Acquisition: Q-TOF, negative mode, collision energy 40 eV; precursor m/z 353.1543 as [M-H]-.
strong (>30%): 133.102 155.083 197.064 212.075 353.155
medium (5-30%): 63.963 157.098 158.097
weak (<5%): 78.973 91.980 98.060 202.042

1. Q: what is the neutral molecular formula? C17H26N2O4S
2. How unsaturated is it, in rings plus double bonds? 6
3. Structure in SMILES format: Cc1cc(C)c(C)c(S(=O)(=O)NCC(=O)NCC2CCCO2)c1C
